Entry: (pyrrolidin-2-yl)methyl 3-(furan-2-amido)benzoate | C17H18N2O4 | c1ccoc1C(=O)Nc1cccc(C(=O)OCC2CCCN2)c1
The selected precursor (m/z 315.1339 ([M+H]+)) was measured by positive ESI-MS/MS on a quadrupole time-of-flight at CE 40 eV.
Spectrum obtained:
214.050 100; 84.082 68; 186.056 51; 158.060 27; 143.050 13; 140.049 8; 103.054 8; 186.066 8
CCS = 178.5
